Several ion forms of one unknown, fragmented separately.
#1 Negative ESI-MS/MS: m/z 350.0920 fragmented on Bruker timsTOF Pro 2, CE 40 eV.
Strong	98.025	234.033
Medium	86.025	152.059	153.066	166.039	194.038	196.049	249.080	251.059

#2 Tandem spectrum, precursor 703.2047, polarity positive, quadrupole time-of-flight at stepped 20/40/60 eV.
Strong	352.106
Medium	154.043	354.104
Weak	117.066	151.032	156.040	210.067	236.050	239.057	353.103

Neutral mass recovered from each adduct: 351.0993 from 350.0920 as [M-H]-, 351.0987 from 703.2047 as [2M+H]+.
{"formula": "C16H18ClN3O4", "fragments": "from the [2M+H]+ precursor, 352.106 C16H19ClN3O4+; 154.043 C8H9ClN+; 117.066 C4H9N2O2+", "smiles": "CN1C(=O)CC(C(=O)NCC2COC(=O)N2)C1c1cccc(Cl)c1"}
